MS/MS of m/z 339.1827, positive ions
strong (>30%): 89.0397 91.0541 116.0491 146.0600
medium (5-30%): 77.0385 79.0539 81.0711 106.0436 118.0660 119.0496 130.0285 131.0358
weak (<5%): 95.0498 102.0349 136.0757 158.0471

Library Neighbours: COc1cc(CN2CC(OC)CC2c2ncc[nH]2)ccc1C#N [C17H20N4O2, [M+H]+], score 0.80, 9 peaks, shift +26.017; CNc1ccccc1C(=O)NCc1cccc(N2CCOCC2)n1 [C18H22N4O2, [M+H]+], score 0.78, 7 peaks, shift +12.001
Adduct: [M+H]+
Neutral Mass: 338.1743
Candidate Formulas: C12H22N10S (+1.4 ppm), C19H22N4O2 (+3.4 ppm), C13H27ClN4O4 (+9.9 ppm); 37 CHNOPSFCl formulas within 10 ppm
Formula: C19H22N4O2
Diagnostic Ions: 91.0541 = benzyl/tropylium; 77.0385 = phenyl
Groups: methoxy, tertiary amine, nitrile, benzene ring, piperidine
Smiles: COc1cc(CN2CCC3(CC2)CC3c2nnc(C)o2)ccc1C#N
Instrument: Bruker timsTOF Pro 2
Collision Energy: 60 eV
Ccs: 183.7
